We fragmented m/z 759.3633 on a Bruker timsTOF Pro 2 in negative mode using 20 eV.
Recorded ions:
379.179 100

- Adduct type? [2M-H]-
- Assigned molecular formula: C21H24N4O3
- Key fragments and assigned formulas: 379.179 C21H23N4O3-
- Ring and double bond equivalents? 12
